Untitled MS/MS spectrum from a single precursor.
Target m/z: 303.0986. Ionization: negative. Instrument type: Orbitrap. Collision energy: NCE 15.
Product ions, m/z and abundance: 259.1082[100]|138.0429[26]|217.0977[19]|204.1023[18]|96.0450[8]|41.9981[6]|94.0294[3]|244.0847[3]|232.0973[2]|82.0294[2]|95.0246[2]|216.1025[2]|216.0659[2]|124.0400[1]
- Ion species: [M-H]-
- So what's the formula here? C15H16N2O5
- Output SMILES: c1cc(C(NC(=O)Cc2cc(C)on2)C(=O)O)ccc1OC
